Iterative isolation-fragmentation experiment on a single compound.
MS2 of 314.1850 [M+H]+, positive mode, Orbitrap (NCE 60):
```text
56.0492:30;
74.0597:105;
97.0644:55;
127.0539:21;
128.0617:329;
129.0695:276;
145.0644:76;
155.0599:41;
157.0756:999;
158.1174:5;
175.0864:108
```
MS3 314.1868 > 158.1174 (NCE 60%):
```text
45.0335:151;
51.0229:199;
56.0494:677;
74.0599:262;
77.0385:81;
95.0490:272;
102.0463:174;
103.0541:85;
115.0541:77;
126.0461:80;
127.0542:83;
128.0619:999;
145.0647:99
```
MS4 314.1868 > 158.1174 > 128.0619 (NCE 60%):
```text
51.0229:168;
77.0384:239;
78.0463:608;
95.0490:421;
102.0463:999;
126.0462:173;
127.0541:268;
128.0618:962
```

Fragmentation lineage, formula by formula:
C18H24N3O2+ -(C10H8N2)-> C8H16NO2+
FORMULA: C18H23N3O2
SMILES: c1ccc(-c2cc(CN3CCOC4(CCCOC4)C3)[nH]n2)cc1
